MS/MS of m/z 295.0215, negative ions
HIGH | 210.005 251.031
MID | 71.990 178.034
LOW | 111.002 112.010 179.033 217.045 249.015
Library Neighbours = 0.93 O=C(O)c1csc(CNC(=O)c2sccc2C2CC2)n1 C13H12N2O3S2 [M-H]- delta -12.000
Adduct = [M-H]-
Neutral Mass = 296.0289
Formula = C12H12N2O3S2
Neutral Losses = CO2 (carbon dioxide) to 251.031
Smiles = CCc1ccc(C(=O)NCc2nc(C(=O)O)cs2)s1
Instrument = Bruker timsTOF Pro 2
Collision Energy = 20 eV
Ccs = 191.0
